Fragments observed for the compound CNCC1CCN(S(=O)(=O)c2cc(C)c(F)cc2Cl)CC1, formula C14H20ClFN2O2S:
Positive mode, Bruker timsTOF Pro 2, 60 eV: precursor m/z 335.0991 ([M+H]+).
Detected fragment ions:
mz 82.0652 intens 4 [C5H8N+] | mz 83.0296 intens 4 | mz 84.0815 intens 9 [C5H10N+] | mz 95.0294 intens 8 [C6H4F+] | mz 96.0811 intens 6 [C6H10N+] | mz 107.0297 intens 27 [C7H4F+] | mz 116.9906 intens 8 | mz 123.0000 intens 2 [C7H4Cl+] | mz 131.0064 intens 10 [C6H5ClF+] | mz 143.0063 intens 100 [C7H5ClF+] | mz 159.0014 intens 14 | mz 171.0125 intens 6
